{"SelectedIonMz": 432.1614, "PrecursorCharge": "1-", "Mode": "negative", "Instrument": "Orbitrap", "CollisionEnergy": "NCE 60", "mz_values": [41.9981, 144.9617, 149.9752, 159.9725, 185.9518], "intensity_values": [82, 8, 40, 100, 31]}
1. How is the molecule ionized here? [M-H]-
2. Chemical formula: C23H29Cl2N3O
3. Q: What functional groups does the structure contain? tertiary amine, urea, benzene ring, piperidine, aryl chloride
4. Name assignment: NAcM-OPT
5. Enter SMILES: C(CCC)N1CCC(N(Cc2ccccc2)C(=O)Nc2ccc(Cl)c(Cl)c2)CC1
